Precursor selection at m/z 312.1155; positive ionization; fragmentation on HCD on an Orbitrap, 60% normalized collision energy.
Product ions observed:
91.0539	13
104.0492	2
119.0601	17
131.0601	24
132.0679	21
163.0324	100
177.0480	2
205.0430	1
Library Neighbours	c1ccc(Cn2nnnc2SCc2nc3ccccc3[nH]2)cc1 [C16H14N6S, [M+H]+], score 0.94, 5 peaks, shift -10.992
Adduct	[M+H]+
Neutral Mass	311.1092
Candidate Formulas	C16H19ClFNO2 (-2.0 ppm), C18H18NO2P (+2.3 ppm), C17H17N3OS (-3.2 ppm); 22 CHNOPSFCl formulas within 5 ppm
Formula	C17H17N3OS
Groups	amide; thioether; benzene ring; imidazole
Smiles	c1(CNC(=O)CSCc2nc3ccccc3[nH]2)ccccc1
